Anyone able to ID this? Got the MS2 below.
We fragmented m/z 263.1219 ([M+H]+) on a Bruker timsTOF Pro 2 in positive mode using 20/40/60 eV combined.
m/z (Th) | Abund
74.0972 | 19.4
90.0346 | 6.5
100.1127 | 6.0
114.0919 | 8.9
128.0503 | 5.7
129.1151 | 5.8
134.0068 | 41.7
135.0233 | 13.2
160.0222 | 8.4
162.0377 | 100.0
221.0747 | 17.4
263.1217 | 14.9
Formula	C14H18N2OS
Groups	amide; nitrile; thioether; benzene ring
Smiles	CC(Sc1cccc(C#N)c1)C(=O)N(C)C(C)C
